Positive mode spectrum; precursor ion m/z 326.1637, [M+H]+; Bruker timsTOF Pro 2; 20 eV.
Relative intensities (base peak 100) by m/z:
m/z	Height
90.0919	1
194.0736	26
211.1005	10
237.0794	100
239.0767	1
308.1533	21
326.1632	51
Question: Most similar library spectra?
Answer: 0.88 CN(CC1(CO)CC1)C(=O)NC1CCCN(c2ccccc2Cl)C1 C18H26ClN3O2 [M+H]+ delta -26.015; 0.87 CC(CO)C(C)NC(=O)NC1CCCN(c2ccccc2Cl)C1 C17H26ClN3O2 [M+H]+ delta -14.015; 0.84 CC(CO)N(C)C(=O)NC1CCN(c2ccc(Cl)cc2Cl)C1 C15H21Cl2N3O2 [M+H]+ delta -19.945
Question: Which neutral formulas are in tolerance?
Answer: C16H24ClN3O2 (+2.2 ppm), C14H20F5N3 (-4.0 ppm), C9H20F5N5O2 (+8.3 ppm); 31 CHNOPSFCl formulas within 10 ppm
Question: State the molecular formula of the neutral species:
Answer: C16H24ClN3O2
Question: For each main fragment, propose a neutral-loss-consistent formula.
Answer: 308.1533 C16H23ClN3O+, 237.0794 C12H14ClN2O+, 211.1005 C11H16ClN2+, 194.0736 C11H13ClN+
Question: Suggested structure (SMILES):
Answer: CC(C)(O)CNC(=O)NC1CCCN(c2ccccc2Cl)C1
